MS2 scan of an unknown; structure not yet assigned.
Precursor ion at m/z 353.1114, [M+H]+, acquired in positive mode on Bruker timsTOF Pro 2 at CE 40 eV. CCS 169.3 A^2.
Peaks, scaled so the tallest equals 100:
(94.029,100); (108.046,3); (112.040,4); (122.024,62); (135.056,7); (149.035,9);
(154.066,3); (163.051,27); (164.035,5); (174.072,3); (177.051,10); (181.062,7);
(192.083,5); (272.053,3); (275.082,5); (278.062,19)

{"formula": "C17H15F3N2O3", "smiles": "O=C(c1cccc(=O)[nH]1)N1CC(O)CC1c1ccccc1C(F)(F)F"}
